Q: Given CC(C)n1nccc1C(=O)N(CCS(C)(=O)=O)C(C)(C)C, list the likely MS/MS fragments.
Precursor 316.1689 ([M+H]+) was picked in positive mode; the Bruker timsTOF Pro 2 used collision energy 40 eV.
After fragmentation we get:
Peak: 78.9853 / 11
Peak: 95.0244 / 100
Peak: 107.0171 / 24
Peak: 124.0436 / 9
Peak: 137.0708 / 5
Peak: 138.0666 / 12
Peak: 200.0503 / 13
Peak: 218.0596 / 6
Ion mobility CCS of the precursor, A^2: 167.1
